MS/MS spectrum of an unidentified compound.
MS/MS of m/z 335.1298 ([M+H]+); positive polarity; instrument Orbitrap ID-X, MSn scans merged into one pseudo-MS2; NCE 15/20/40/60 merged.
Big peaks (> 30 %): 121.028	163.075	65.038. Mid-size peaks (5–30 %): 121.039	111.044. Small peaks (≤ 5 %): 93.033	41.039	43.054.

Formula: C14H18N6O2S
Smiles: CCn1nnc(NC(=S)NC(=O)c2ccc(OCCC)cc2)n1
